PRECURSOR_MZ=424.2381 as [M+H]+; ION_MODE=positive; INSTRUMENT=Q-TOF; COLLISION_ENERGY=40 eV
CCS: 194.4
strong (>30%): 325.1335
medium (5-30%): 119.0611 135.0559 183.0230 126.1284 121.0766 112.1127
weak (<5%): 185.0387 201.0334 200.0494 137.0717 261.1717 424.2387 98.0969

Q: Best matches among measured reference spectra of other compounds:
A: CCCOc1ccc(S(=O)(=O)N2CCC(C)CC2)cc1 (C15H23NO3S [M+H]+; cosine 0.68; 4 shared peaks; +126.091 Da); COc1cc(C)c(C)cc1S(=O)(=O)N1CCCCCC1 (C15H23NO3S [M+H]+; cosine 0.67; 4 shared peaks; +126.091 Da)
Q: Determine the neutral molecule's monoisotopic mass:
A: 423.2304
Q: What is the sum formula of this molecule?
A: C20H33N5O3S
Q: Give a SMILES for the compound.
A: CC1CCN(CCNc2ccc(S(=O)(=O)NCCC3CC(=O)N(C)C3)cn2)CC1
